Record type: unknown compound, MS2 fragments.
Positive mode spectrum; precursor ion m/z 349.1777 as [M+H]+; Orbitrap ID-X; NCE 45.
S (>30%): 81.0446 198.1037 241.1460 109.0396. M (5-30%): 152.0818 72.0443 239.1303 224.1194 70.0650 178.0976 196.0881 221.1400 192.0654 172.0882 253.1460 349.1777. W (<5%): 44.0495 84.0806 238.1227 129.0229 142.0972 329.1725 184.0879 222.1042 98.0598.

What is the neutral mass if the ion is [M+H]+? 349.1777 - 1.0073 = 348.1704 Da.
formula_candidates=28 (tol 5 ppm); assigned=C16H21FN6O2; error=-1.7 ppm; rdbe=9
Annotated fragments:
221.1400 C11H17N4O+, loss of C5H5FN2O
84.0806 C5H10N+, loss of C11H12FN5O2
81.0446 C4H5N2+, loss of C12H17FN4O2
72.0443 C3H6NO+, loss of C13H16FN5O
70.0650 C4H8N+, loss of C12H14FN5O2
44.0495 C2H6N+, loss of C14H16FN5O2
Hence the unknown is CC(C)c1nc(N2CCN(C(=O)Cn3cccn3)CC2)[nH]c(=O)c1F, corresponding to C16H21FN6O2.
